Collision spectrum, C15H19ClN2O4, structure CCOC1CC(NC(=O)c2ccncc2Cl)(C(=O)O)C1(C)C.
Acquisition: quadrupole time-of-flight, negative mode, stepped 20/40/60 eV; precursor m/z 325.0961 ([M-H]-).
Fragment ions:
strong (>30%): 325.097 [C15H18ClN2O4-]
medium (5-30%): 111.995 [C5H3ClN-] 145.041 [C8H5N2O-] 153.022 [C7H6ClN2-] 225.007 [C9H6ClN2O3-] 245.129 [C14H17N2O2-] 281.106 [C14H18ClN2O2-]
weak (<5%): 199.087 [C12H11N2O-]
Ion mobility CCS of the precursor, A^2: 177.4
